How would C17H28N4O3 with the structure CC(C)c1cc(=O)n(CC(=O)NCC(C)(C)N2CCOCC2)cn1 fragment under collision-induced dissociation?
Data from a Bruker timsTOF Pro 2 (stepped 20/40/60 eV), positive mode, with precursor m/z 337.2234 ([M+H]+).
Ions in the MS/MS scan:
{"Mz": [88.077, 95.050, 123.093, 139.087, 151.087, 179.082, 250.156, 337.224],
 "RelativeIntensity": [7, 3, 3, 4, 32, 80, 30, 100],
 "assignment": ["C4H10NO+", "C6H7O+", "C7H11N2+", "C7H11N2O+", "C8H11N2O+", "C9H11N2O2+", "C13H20N3O2+", "C17H29N4O3+"]}
Ion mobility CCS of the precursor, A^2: 177.4
